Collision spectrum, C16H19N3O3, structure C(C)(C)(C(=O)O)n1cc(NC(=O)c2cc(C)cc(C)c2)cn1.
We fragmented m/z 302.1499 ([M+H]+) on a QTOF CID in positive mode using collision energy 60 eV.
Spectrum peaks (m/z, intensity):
strong (>30%): 105.070 [C8H9+] 79.054
medium (5-30%): 144.081 133.065 [C9H9O+] 103.055 [C8H7+] 77.039 [C6H5+]
weak (<5%): 91.054 [C7H7+] 82.040 [C3H4N3+]
Collision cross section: 181.7
